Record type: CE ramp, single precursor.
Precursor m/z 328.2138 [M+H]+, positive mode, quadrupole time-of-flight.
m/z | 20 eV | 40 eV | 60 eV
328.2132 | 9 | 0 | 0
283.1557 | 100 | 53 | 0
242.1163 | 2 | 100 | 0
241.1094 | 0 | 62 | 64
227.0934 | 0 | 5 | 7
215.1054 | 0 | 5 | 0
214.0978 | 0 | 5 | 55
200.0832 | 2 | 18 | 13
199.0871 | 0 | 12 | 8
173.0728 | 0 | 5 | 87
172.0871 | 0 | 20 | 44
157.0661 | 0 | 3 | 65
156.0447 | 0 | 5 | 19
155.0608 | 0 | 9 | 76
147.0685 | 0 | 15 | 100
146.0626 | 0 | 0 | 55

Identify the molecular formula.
C18H25N5O
Name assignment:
N-cyclopropyl-N-[2-(dimethylamino)ethyl]-3-[(1-methyl-1H-pyrazol-4-yl)amino]benzamide
Structure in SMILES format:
CN(C)CCN(C(=O)c1cccc(Nc2cnn(C)c2)c1)C1CC1
